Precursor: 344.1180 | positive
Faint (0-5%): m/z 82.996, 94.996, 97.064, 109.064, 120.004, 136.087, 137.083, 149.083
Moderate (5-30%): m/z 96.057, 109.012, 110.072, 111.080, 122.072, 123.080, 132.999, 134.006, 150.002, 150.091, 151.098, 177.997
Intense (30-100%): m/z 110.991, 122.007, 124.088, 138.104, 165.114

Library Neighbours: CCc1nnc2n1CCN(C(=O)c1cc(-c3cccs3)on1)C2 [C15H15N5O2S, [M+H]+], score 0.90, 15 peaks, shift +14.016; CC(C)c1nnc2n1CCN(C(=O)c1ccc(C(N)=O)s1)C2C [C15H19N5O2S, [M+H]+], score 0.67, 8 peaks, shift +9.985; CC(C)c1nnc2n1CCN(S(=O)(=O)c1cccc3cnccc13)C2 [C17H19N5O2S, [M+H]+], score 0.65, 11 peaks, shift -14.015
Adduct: [M+H]+
Formula: C16H17N5O2S
Precursor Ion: C16H18N5O2S+
Fragments: 177.997 C8H4NO2S+, 165.114 C8H13N4+, 138.104 C7H12N3+, 134.006 C7H4NS+, 124.088 C6H10N3+, 122.072 C6H8N3+, 122.007 C6H4NS+, 96.057 C4H6N3+
Groups: amide, thiophene
Smiles: CC(C)c1nnc2n1CCN(C(=O)c1cc(-c3cccs3)on1)C2
Instrument: Bruker timsTOF Pro 2
Collision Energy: 60 eV
Ccs: 186.9
